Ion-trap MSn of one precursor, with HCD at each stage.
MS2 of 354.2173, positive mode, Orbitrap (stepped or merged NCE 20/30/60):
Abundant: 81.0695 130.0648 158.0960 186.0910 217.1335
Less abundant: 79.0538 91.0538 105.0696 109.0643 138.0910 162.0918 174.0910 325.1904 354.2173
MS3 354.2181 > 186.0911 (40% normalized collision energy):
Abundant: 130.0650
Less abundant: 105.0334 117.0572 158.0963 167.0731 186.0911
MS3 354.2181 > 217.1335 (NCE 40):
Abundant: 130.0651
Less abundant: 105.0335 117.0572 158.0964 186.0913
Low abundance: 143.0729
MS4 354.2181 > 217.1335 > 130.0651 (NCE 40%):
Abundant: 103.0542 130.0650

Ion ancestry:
C21H28N3O2+ -(C9H16N2O)-> C12H12NO+
C21H28N3O2+ -(C8H11NO)-> C13H17N2O+ -(C4H9NO)-> C9H8N+
- What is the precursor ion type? [M+H-H2O]+
- Molecular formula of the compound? C21H29N3O3
- Please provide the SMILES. CC(=O)NCC12CC(C(=O)NCCc3ccccc3)(C1)C1(CCNCC1)O2
